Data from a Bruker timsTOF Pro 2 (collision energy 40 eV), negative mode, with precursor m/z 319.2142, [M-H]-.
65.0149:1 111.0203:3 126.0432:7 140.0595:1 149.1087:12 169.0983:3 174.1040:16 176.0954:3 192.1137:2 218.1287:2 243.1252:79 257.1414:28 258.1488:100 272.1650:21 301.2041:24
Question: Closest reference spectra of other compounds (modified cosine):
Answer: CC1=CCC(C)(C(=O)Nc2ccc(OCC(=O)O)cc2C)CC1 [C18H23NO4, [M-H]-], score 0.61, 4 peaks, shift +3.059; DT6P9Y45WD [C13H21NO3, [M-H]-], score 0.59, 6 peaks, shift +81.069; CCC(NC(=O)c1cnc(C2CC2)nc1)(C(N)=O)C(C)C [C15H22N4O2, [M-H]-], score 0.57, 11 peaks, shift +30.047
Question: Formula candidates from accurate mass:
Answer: C17H28N4O2 (+0.8 ppm), C15H33N2O3P (-4.4 ppm), C10H25FN10O (+5.6 ppm), C17H33FO2S (+9.2 ppm); 13 CHNOPSFCl formulas within 10 ppm
Question: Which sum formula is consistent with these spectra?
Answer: C17H28N4O2
Question: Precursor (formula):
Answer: C17H27N4O2-
Question: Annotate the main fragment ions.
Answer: 301.2041 C17H25N4O-; 257.1414 C14H17N4O-; 243.1252 C13H15N4O-
Question: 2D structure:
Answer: CCC(NC(=O)c1cc(C2CCCCC2)n[nH]1)(C(N)=O)C(C)C
